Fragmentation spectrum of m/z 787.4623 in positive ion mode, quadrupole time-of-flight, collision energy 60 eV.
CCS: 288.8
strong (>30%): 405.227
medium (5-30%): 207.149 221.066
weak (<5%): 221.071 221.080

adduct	[2M+Na]+
neutral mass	382.2369
formula	C22H30N4O2
fragments	405.227 C22H30N4NaO2+, 221.071 C14H9N2O+, 207.149 C12H19N2O+
groups	tertiary amine; urea; benzene ring; pyridine; piperazine
name	(2S)-2-methyl-4-(oxan-4-yl)-N-[2-(quinolin-2-yl)ethyl]piperazine-1-carboxamide
smiles	CC1CN(C2CCOCC2)CCN1C(=O)NCCc1ccc2ccccc2n1
